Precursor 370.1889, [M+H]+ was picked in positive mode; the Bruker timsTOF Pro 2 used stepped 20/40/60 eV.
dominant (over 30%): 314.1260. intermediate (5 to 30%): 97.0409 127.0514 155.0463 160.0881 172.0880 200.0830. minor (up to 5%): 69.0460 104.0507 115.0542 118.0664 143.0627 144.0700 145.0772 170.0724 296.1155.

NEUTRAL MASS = 369.1801
PRECURSOR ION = C19H24N5O3+
FORMULA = C19H23N5O3
SMILES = Cc1noc(COCC(=O)Nc2cc(-c3ccccc3)nn2C(C)(C)C)n1
